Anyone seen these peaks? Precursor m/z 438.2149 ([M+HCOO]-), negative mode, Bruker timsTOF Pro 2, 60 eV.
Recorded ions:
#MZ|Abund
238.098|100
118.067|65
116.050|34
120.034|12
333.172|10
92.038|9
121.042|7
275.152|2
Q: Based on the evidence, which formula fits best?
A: C22H27N5O2
Q: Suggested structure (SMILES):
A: CNC(=O)CN1CCC(Nc2ccc(C(=O)N3CCc4ccccc43)cn2)CC1
